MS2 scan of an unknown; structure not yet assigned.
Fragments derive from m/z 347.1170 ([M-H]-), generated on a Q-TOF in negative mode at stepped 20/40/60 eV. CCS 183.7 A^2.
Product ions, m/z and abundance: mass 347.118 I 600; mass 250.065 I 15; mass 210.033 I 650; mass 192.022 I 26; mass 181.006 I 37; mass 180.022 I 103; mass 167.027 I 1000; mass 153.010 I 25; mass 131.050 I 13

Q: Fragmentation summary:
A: 210.033 C10H9ClNO2-, 180.022 C9H7ClNO-, 167.027 C9H8ClO-
Q: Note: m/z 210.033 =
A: C10H9ClNO2-
Q: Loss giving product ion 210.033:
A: C8H11NO
Q: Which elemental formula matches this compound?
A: C18H21ClN2O3
Q: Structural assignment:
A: c1(Cl)ccc2c(c1)CC(C(=O)NC(C)(C)c1c(C)noc1C)CO2
